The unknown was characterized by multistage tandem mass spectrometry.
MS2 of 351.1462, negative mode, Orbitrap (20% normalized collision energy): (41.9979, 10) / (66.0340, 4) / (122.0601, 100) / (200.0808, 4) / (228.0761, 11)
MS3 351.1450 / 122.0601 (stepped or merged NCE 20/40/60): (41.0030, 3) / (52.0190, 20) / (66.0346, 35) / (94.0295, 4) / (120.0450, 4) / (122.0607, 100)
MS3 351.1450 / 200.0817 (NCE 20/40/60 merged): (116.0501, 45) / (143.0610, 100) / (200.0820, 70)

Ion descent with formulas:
C19H19N4O3-, minus C8H9NO2 gives C11H10N3O-
Q: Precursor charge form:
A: [M-H]-
Q: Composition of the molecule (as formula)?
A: C19H20N4O3
Q: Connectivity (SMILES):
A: O=C(NCC(O)c1ccc(-n2cccn2)cc1)c1noc2c1CCCC2
